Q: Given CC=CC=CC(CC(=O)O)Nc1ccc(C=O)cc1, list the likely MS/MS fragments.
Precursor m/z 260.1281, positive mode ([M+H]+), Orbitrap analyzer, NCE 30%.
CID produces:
>30% at m/z 93.0695 [C7H9+] 122.0597 [C7H8NO+].
5-30% at m/z 79.0539 [C6H7+] 94.0648 [C6H8N+] 97.0645 [C6H9O+].
<5% at m/z 91.0539 [C7H7+] 121.0645 [C8H9O+] 139.0751 [C8H11O2+].
